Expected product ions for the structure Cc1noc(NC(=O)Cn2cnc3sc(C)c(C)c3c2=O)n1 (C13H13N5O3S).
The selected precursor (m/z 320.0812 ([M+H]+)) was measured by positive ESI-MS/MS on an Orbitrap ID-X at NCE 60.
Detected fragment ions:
mz,intensity,formula
57.0448,3,C2H5N2+
82.0400,8,C3H4N3+
126.0373,4,
136.0217,3,
138.0374,7,
154.0322,6,
163.0327,100,C8H7N2S+
165.0483,60,C8H9N2S+
166.0324,8,
181.0434,4,C8H9N2OS+
193.0433,10,C9H9N2OS+
221.0383,3,C10H9N2O2S+
